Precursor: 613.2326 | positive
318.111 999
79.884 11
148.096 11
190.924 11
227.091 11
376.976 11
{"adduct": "[2M+Na]+", "formula": "C15H18FNO4", "fragments": "318.111 C15H18FNNaO4+", "rdbe": "7", "smiles": "c1cc(F)ccc1OCCCC(=O)N1CCC(C(=O)O)C1", "instrument": "Bruker timsTOF Pro 2", "collision_energy": "20 eV", "ccs": "223.7"}
